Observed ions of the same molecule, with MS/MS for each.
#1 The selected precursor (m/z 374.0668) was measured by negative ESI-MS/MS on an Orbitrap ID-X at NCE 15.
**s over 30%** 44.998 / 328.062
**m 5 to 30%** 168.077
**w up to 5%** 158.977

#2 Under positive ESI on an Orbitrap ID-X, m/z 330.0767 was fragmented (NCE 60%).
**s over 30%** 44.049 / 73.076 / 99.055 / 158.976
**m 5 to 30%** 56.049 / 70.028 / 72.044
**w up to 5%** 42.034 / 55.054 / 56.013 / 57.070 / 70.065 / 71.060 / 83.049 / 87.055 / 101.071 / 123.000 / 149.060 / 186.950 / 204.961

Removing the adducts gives 329.0686 from 374.0668 as [M+HCOO]-; 329.0694 from 330.0767 as [M+H]+.
Based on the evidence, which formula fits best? C14H17Cl2N3O2. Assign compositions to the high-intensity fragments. from the [M+H]+ precursor, 158.976 C7H5Cl2+; 99.055 C4H7N2O+; 73.076 C3H9N2+; 56.049 C3H6N+; 44.049 C2H6N+. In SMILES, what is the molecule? O=C1CN(C(=O)NC(C)Cc2ccc(Cl)cc2Cl)CCN1. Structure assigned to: N-[1-(2,4-dichlorophenyl)propan-2-yl]-3-oxopiperazine-1-carboxamide.
